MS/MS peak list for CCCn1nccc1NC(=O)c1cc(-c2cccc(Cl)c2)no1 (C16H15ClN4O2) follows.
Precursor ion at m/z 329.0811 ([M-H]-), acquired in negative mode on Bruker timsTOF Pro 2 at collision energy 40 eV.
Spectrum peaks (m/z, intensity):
92.0257 | 6 (C4H2N3-); 105.0335 | 24; 106.0418 | 24 (C5H4N3-); 109.0778 | 2 (C6H9N2-); 118.0401 | 10 (C6H4N3-); 118.0446 | 3; 119.0479 | 4; 148.0881 | 100
